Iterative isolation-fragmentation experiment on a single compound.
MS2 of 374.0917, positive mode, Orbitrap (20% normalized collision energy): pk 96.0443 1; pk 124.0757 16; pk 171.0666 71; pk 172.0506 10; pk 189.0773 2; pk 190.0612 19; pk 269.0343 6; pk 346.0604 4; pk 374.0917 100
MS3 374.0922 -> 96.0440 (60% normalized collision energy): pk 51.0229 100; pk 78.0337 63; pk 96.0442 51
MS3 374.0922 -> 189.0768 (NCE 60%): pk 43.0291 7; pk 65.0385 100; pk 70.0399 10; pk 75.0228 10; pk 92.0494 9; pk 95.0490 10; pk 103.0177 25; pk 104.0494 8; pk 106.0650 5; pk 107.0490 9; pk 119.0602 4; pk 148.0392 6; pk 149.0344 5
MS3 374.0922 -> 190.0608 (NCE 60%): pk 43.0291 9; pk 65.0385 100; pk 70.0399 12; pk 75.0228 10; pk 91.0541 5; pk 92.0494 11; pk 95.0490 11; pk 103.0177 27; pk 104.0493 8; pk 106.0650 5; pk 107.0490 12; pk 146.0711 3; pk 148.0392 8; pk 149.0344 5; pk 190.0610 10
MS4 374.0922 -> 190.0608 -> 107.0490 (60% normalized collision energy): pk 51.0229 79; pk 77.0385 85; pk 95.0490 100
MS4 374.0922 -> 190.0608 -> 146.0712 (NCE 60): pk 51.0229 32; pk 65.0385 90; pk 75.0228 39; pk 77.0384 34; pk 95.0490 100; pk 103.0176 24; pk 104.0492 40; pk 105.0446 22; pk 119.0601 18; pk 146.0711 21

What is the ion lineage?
C16H16N5O4S+ -(C11H10N4O3S)-> C5H6NO+
C16H16N5O4S+ -(C7H7NO3S)-> C9H9N4O+
Question: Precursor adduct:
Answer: [M+H]+
Question: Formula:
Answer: C16H15N5O4S
Question: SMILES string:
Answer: CCOc1ncccc1S(=O)(=O)NC(=O)c1ccc(-n2cnnc2)cc1
